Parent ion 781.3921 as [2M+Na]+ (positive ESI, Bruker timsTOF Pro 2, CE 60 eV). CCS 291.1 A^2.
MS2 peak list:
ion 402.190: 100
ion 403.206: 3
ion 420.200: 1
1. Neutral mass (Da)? 379.2008
2. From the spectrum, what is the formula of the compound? C21H25N5O2
3. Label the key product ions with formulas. 402.190 C21H25N5NaO2+
